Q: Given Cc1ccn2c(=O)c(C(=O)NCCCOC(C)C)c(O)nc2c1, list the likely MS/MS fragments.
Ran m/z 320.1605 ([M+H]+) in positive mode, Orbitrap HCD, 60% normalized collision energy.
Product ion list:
135.055 = 1.00 C7H7N2O+
110.060 = 0.23 C6H8NO+
203.045 = 0.22 C10H7N2O3+
221.056 = 0.11
